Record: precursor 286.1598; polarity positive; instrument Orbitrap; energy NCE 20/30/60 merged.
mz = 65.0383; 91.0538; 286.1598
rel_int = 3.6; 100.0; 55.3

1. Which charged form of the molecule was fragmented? [M+H-H2O]+
2. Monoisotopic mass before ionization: 303.1623
3. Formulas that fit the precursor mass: C18H22FNO2 (-1.2 ppm), C9H24F2N5O2P (-1.6 ppm), C21H21NO (+2.6 ppm), C13H25F4NS (-4.3 ppm); 12 CHNOPSFCl formulas within 5 ppm
4. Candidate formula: C21H21NO
5. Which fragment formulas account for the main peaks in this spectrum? 91.0538 C7H7+
6. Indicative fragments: 91.0538 = benzyl/tropylium
7. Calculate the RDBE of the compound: 12
8. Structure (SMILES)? OC(c1ccccc1)C(NCc1ccccc1)c1ccccc1
